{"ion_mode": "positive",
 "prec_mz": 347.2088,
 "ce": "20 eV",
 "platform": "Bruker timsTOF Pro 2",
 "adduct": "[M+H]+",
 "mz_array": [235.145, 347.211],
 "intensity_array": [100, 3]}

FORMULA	C18H26N4O3
SMILES	Cc1occc1C(=O)NC1CCN(C(C)c2nc(C(C)C)no2)CC1
